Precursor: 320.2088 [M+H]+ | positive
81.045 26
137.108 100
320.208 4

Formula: C16H25N5O2
Precursor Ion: C16H26N5O2+
Fragments: 137.108 C8H13N2+; 81.045 C4H5N2+
Smiles: Cc1noc(C2CCC(CNCc3cnn(C(C)(C)C)c3)O2)n1
Name: [(1-tert-butyl-1H-pyrazol-4-yl)methyl]({[(2R,5S)-5-(3-methyl-1,2,4-oxadiazol-5-yl)oxolan-2-yl]methyl})amine
Instrument: Bruker timsTOF Pro 2
Collision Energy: 20 eV
Ccs: 179.9
